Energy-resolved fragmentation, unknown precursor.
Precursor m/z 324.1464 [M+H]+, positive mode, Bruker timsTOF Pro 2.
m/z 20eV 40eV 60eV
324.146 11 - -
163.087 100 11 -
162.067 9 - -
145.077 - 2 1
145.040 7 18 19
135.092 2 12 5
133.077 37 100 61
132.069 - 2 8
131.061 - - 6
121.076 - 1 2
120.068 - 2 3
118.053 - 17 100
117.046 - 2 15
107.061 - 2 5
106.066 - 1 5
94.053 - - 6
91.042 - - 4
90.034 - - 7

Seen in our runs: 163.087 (C9H11N2O+) tops the low-energy scan, 118.053 (C7H6N2+) tops the high-energy scan.
Peak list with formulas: 163.087 C9H11N2O+; 145.040 C8H5N2O+; 135.092 C8H11N2+; 133.077 C8H9N2+; 118.053 C7H6N2+; 117.046 C7H5N2+
What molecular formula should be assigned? C17H17N5O2
Please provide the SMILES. O=C(NC1(c2ncccn2)CCOCC1)c1n[nH]c2ccccc12
